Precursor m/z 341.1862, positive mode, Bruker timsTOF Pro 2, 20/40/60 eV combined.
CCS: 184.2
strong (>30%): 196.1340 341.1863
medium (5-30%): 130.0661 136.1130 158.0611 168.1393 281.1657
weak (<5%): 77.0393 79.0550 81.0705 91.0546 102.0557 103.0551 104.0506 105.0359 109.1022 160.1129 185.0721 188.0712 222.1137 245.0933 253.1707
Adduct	[M+H]+
Neutral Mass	340.1787
Precursor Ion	C20H25N2O3+
Fragments	281.1657 C18H21N2O+; 253.1707 C17H21N2+; 196.1340 C11H18NO2+; 168.1393 C10H18NO+; 158.0611 C10H8NO+; 136.1130 C9H14N+; 130.0661 C9H8N+; 77.0393 C6H5+
Diagnostic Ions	77.0393 = phenyl
Formula	C20H24N2O3
Rdbe	10
Groups	ester, methoxy, tertiary amine, benzene ring, pyrrolidine
Smiles	COC(=O)C1CC2CCCCC2N1Cc1cc(-c2ccccc2)no1
